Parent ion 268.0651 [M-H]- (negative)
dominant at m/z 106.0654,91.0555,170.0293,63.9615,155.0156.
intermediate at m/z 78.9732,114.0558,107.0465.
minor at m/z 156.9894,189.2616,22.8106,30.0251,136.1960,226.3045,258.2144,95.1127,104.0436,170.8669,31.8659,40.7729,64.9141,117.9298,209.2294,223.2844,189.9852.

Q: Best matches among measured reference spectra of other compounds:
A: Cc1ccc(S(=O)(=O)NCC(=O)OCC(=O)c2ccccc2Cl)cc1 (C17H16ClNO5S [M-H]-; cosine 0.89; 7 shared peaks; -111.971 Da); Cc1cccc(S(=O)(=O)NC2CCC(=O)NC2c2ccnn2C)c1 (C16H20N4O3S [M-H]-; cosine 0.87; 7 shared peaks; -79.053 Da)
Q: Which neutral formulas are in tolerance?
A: C12H15NO4S (+0.7 ppm), C9H16FNO5S (-3.5 ppm), C7H16ClN5O2S (+3.9 ppm), C10H12FN5OS (-8.5 ppm), C8H8F5N5 (+8.9 ppm); 25 CHNOPSFCl formulas within 10 ppm
Q: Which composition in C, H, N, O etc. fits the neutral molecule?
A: C12H15NO4S
Q: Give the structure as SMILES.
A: Cc1ccc(S(=O)(=O)N2CCC(C(=O)O)C2)cc1
Q: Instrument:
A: Bruker timsTOF Pro 2
Q: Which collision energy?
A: 60 eV
Q: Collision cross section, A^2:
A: 164.9
